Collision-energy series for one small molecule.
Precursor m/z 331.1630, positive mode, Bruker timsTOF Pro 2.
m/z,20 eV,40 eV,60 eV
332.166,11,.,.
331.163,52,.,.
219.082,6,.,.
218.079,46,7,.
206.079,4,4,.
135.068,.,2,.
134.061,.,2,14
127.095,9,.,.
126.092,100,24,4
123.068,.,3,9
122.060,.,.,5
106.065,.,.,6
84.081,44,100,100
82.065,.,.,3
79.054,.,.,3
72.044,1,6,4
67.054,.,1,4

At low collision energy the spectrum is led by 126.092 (C7H12NO+); at high energy, 84.081 (C5H10N+) takes over.
{"adduct": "[M+H]+", "fragments": "218.079 C10H11F3NO+, 126.092 C7H12NO+, 84.081 C5H10N+", "formula": "C16H21F3N2O2", "name": "1-(4-{[4-methyl-2-(2,2,2-trifluoroethoxy)phenyl]amino}piperidin-1-yl)ethan-1-one", "smiles": "CC(=O)N1CCC(Nc2ccc(C)cc2OCC(F)(F)F)CC1"}
